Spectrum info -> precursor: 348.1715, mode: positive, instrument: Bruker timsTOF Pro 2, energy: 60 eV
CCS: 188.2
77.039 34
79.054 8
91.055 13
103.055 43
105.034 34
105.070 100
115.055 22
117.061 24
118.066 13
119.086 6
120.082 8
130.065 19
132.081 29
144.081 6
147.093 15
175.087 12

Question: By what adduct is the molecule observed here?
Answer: [M+H]+
Question: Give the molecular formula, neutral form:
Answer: C21H21N3O2
Question: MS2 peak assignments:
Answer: 105.070 C8H9+; 103.055 C8H7+; 77.039 C6H5+
Question: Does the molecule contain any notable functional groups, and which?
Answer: lactam; tertiary amine; benzene ring; piperazine
Question: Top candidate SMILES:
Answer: N1(Cc2cc(-c3ccccc3)on2)CCNC(=O)C1c1ccccc1C
